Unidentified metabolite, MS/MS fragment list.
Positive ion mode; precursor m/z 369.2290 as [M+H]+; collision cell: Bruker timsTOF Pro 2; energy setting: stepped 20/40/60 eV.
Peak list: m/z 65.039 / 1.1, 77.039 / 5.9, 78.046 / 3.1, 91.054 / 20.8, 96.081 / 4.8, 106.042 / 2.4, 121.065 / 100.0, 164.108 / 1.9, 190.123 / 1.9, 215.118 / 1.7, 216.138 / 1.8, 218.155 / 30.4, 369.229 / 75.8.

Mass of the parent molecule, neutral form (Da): 368.2212. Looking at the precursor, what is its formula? C21H29N4O2+. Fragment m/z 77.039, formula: C6H5+. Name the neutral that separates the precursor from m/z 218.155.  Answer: C7H9N3O. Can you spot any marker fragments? 91.054 = benzyl/tropylium, 77.039 = phenyl. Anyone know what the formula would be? C21H28N4O2. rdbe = 10. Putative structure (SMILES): C1(N(Cc2cncnc2)C(C)=O)CCCN(Cc2cccc(OC)c2)CC1.
